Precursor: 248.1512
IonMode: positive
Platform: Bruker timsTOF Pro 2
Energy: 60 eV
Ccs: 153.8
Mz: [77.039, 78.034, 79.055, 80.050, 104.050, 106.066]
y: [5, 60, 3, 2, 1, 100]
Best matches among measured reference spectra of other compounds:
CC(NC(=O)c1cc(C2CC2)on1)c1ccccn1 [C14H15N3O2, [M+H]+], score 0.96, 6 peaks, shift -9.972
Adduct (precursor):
[M+H]+
Chemical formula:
C12H17N5O
Molecular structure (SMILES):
CC(NCc1nc(N(C)C)no1)c1ccccn1
